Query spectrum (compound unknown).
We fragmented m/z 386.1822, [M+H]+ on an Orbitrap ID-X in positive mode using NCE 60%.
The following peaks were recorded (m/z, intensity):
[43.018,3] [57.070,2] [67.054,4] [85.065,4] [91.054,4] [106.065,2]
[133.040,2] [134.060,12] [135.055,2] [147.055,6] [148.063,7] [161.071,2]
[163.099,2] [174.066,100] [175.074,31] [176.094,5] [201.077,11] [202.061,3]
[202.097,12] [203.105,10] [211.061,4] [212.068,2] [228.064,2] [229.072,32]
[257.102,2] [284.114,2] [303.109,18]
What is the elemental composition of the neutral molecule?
C19H23N5O4
Top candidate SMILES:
CCOc1ccc(N2CCn3c2nnc(C(=O)NCC2CCCO2)c3=O)cc1
